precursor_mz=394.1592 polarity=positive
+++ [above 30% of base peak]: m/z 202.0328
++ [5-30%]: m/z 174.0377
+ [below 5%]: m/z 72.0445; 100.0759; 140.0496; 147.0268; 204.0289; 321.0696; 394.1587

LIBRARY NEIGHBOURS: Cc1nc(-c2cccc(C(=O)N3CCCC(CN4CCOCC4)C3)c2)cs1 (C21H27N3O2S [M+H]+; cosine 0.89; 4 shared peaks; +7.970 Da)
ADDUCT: [M+H]+
NEUTRAL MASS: 393.1511
CANDIDATE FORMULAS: C10H26F2N7O3PS (-1.1 ppm), C22H23N3O2S (+2.1 ppm), C12H26F3N5O2S2 (+10.0 ppm); 118 CHNOPSFCl formulas within 10 ppm
FORMULA: C22H23N3O2S
RDBE: 13
SMILES: CCN(CC)C(=O)c1ccc(NC(=O)c2ccc(-c3cccs3)nc2C)cc1
INSTRUMENT: Bruker timsTOF Pro 2
COLLISION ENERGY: 40 eV
CCS: 202.5
